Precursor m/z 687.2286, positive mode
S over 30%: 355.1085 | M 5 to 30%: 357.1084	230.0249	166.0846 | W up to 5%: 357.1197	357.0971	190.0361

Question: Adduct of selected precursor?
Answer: [2M+Na]+
Question: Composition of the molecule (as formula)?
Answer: C17H20N2O3S
Question: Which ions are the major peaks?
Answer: 355.1085 C17H20N2NaO3S+; 166.0846 C7H13NNaO2+
Question: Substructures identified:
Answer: carboxylic acid; amide; benzene ring; thiazole
Question: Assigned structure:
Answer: O=C(CCc1nc2ccccc2s1)NC1(C(=O)O)CCCCC1
Question: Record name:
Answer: 1-[3-(1,3-benzothiazol-2-yl)propanamido]cyclohexane-1-carboxylic acid
Question: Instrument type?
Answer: Bruker timsTOF Pro 2
Question: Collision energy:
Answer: 40 eV
Question: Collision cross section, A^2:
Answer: 251.4
